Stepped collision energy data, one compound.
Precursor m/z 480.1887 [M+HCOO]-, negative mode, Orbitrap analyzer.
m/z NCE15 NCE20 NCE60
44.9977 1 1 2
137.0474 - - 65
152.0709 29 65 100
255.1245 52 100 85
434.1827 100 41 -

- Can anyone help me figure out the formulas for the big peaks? 434.1827 C23H24N5O4-
- Elemental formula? C23H25N5O4
- Which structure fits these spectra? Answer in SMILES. O(C)c1cc(NC(=O)Nc2cccc(-c3ccc(N4CCOCC4)nn3)c2)cc(OC)c1
- Annotated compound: 3-(3,5-DIMETHOXYPHENYL)-1-{3-[6-(MORPHOLIN-4-YL)PYRIDAZIN-3-YL]PHENYL}UREA
